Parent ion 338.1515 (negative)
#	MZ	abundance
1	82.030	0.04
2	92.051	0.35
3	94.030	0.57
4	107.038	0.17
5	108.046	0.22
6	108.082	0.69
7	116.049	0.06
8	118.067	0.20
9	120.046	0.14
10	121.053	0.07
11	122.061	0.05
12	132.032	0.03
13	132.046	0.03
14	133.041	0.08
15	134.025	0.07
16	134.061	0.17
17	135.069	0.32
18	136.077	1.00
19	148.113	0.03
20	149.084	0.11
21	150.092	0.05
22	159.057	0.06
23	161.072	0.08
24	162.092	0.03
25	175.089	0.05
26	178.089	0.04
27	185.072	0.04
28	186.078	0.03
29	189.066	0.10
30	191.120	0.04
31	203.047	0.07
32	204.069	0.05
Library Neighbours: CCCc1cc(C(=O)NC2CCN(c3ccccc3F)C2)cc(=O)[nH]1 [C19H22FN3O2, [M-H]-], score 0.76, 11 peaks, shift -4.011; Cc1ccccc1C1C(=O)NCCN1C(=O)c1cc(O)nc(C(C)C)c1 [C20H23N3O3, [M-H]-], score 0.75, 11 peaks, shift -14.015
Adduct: [M-H]-
Formula: C19H21N3O3
Precursor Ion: C19H20N3O3-
Fragments: 136.077 C8H10NO-, 135.069 C8H9NO-, 134.061 C8H8NO-, 120.046 C7H6NO-, 118.067 C8H8N-, 108.082 C7H10N-, 94.030 C5H4NO-, 92.051 C6H6N-
Rdbe: 11
Smiles: CC(C)c1cc(C(=O)N2CCN(c3ccccc3)C(=O)C2)cc(O)n1
Instrument: Bruker timsTOF Pro 2
Collision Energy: 60 eV
Ccs: 194.4
